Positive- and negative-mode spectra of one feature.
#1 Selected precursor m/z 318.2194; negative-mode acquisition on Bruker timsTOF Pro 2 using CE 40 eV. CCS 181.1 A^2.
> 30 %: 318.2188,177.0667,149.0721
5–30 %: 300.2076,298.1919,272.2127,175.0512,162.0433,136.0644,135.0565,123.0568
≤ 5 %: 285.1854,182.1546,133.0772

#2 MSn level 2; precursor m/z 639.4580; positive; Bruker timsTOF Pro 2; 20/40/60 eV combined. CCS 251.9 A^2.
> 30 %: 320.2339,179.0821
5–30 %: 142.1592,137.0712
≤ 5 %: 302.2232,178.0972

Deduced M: 319.2267 from 318.2194 as [M-H]-, 319.2254 from 639.4580 as [2M+H]+.
- Determine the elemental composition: C18H29N3O2
- Major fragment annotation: from the [M-H]- precursor, 300.2076 C18H26N3O-, 177.0667 C9H9N2O2-, 162.0433 C8H6N2O2-, 149.0721 C8H9N2O-, 136.0644 C7H8N2O-
- Inferred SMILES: [nH]1c(C)nc(C)c(CCC(=O)NCC2CCCCCCC2)c1=O
- Library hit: N-(cyclooctylmethyl)-3-(2,4-dimethyl-6-oxo-1,6-dihydropyrimidin-5-yl)propanamide
